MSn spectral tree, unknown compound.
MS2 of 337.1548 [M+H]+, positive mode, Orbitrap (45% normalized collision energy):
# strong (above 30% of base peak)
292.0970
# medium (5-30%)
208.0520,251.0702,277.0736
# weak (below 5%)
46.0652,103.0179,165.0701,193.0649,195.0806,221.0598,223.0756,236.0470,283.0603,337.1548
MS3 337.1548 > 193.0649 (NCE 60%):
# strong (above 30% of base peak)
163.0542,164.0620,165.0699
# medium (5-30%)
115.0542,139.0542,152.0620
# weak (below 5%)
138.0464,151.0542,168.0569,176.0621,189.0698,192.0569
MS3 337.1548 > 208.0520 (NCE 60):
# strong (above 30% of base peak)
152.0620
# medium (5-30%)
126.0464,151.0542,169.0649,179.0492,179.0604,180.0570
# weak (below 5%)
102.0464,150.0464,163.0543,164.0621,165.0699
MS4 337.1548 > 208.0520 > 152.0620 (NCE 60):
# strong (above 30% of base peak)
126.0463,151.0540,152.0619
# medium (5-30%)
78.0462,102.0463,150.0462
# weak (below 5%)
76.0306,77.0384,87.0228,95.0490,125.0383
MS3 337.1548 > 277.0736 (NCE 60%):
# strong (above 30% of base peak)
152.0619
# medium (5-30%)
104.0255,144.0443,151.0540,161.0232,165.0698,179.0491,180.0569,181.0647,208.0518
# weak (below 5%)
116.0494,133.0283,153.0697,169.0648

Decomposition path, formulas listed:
C20H21N2O3+ -(C6H12N2O2)-> C14H9O+
C20H21N2O3+ -(C6H13N2O)-> C14H8O2+ -(C2O2)-> C12H8+
C20H21N2O3+ -(C3H10N)-> C17H11NO3+
Formula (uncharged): C20H20N2O3. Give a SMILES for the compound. COc1ccc2occ(C(=O)c3ccc(N=C(C)N(C)C)cc3)c2c1.
